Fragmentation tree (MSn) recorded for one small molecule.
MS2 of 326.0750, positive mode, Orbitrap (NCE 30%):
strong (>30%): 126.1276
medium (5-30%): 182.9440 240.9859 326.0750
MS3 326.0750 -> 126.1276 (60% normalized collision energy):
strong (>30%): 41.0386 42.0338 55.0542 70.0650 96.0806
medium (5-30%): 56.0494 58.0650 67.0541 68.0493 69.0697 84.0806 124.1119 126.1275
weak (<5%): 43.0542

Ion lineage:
C15H21BrNO2+ -(C7H5BrO2)-> C8H16N+
1. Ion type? [M+H]+
2. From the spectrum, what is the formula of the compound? C15H20BrNO2
3. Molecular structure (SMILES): CC(CN1CCCCC1)OC(=O)c1ccccc1Br
